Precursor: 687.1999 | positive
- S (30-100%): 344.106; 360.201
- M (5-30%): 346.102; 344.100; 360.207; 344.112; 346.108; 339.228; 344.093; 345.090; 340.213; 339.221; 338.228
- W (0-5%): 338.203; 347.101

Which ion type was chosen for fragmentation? [2M+H]+. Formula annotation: C19H18ClNO3. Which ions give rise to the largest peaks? 344.106 C19H19ClNO3+. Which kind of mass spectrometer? Bruker timsTOF Pro 2. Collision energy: 20 eV. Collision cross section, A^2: 263.9.
